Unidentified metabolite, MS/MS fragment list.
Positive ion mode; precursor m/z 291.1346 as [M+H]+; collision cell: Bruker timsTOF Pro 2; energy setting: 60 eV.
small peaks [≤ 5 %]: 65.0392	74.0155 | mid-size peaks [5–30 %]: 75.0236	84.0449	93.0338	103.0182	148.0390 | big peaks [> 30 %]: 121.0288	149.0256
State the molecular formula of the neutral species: C15H18N2O4
Functional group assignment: carboxylic acid; amide; lactam; benzene ring
Any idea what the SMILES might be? CC(C)N1CCC(NC(=O)c2cccc(C(=O)O)c2)C1=O
